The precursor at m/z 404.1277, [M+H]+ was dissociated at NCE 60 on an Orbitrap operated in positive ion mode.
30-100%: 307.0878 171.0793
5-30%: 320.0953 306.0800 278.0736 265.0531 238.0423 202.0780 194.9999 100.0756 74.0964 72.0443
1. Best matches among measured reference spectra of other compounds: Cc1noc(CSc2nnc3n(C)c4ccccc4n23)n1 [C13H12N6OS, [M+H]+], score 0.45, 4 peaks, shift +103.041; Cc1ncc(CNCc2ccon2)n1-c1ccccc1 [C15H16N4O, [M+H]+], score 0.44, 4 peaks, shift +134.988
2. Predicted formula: C22H18ClN5O
3. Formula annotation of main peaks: 320.0953 C19H15ClN3+, 306.0800 C18H13ClN3+, 202.0780 C16H10+
4. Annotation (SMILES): Cc1nnc(CC2C=C(c3ccc(Cl)cc3)c3ccccc3-n3c(C)nnc32)o1
5. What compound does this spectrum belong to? BET-BAY 002
